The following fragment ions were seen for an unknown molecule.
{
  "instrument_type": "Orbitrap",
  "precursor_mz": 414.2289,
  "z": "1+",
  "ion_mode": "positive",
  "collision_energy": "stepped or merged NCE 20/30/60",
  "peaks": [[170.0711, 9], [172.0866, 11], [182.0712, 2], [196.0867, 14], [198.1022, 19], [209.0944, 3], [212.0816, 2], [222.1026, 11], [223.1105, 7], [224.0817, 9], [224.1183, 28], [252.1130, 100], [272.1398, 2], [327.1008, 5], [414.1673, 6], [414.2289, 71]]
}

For [M+H]+ the neutral molecule weighs 414.2289 - 1.0073 = 413.2216.
Of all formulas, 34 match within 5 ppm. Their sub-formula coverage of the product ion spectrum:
C25H27N5O +0.2 ppm, 96%
C22H28FN5O2 -2.6 ppm, 98%
C13H30F2N9O2P -2.9 ppm, 77%
C23H32N3O2P -3.8 ppm, 98%
C24H32ClN3O -4.3 ppm, 96%
Tie-break: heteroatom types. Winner C25H27N5O (+0.2 ppm, RDBE 15); runner-up C22H28FN5O2 needs more element kinds.
Top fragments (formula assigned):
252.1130 C15H14N3O+, loss of C10H14N2
224.1183 C14H14N3+, loss of C11H14N2O
224.0817 C13H10N3O+, loss of C12H18N2
222.1026 C14H12N3+, loss of C11H16N2O
209.0944 C13H11N3+, loss of C12H17N2O
198.1022 C12H12N3+, loss of C13H16N2O
196.0867 C12H10N3+, loss of C13H18N2O
170.0711 C10H8N3+, loss of C15H20N2O
Bond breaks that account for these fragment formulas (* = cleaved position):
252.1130 *C(=O)c1cccc(-c2nccnc2N2CCCC2)c1
224.1183 *c1cccc(-c2nccnc2N2CCCC2)c1
222.1026 *c1cccc(-c2nccnc2N2CCCC2)c1
Everything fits 2-[3-(4-PHENYLPIPERAZINE-1-CARBONYL)PHENYL]-3-(PYRROLIDIN-1-YL)PYRAZINE, C25H27N5O, SMILES O=C(c1cccc(-c2nccnc2N2CCCC2)c1)N1CCN(c2ccccc2)CC1.
